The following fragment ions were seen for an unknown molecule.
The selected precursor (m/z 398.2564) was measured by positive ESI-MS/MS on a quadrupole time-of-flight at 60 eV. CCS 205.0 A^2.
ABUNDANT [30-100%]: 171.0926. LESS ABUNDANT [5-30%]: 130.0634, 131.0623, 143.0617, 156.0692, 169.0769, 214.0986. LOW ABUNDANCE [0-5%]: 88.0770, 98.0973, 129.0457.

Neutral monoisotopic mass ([M+H]+): 398.2564 - 1.0073 = 397.2491 Da
formula_candidates=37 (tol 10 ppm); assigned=C22H31N5O2; error=+3.4 ppm; rdbe=10
Breaking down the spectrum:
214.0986 C12H12N3O+, loss of C10H20N2O
171.0926 C11H11N2+, loss of C11H21N3O2
169.0769 C11H9N2+, loss of C11H23N3O2
156.0692 C10H8N2+, loss of C12H24N3O2
143.0617 C9H7N2+, loss of C13H25N3O2
131.0623 C8H7N2+, loss of C14H25N3O2
Putative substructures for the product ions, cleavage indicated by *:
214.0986 *C(=O)NCc1nc2ccccc2n1C1CC1
171.0926 *Cc1nc2ccccc2n1C1CC1
169.0769 *Cc1nc2ccccc2n1C1CC1
156.0692 *c1nc2ccccc2n1C1CC1
The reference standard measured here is N-[(1-cyclopropyl-1H-1,3-benzodiazol-2-yl)methyl]-4-methyl-4-(morpholin-4-yl)piperidine-1-carboxamide, C22H31N5O2, CC1(N2CCOCC2)CCN(C(=O)NCc2nc3ccccc3n2C2CC2)CC1.
